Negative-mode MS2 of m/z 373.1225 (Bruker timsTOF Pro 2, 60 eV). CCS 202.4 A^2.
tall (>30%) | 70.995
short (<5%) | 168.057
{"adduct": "[M-H]-", "formula": "C19H22N2O4S", "precursor_ion": "C19H21N2O4S-", "smiles": "CCc1ccc(-c2nc(C)c(C(=O)N3CCOC(CC(=O)O)C3)s2)cc1", "name": "2-{4-[2-(4-ethylphenyl)-4-methyl-1,3-thiazole-5-carbonyl]morpholin-2-yl}acetic acid"}
